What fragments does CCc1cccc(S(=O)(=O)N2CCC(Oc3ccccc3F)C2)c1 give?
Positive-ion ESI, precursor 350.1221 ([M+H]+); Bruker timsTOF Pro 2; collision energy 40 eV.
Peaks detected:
68.0497=5
77.0387=10
79.0542=22
103.0547=15
105.0703=100
169.0327=2
Collision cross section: 174.7
